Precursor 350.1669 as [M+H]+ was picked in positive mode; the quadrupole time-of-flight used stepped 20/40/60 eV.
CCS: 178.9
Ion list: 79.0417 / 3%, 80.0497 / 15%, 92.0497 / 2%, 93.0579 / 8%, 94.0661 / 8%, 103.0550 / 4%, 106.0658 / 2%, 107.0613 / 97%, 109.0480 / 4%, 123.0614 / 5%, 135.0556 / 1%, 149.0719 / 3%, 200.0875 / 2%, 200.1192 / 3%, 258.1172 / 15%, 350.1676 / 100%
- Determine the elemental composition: C21H20FN3O
- Identify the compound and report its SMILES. O=C(CCc1ccccc1F)N(Cc1ccncc1)Cc1cccnc1
